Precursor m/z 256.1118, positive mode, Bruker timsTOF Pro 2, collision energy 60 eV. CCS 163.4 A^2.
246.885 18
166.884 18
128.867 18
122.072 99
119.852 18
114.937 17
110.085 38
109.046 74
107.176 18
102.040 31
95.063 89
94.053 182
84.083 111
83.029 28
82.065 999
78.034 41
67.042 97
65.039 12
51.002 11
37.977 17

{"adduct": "[M+H-H2O]+", "neutral_mass": "273.1147", "candidate_formulas": "C11H19N3O3S (+1.4 ppm), C8H20FN3O4S (-2.8 ppm), C8H17F2N3O5 (+5.3 ppm); 25 CHNOPSFCl formulas within 10 ppm", "formula": "C11H19N3O3S", "name": "N-(2-cyclopropyl-2-hydroxyethyl)-2-(propan-2-yl)-1H-imidazole-4-sulfonamide", "smiles": "CC(C)c1nc(S(=O)(=O)NCC(O)C2CC2)c[nH]1"}
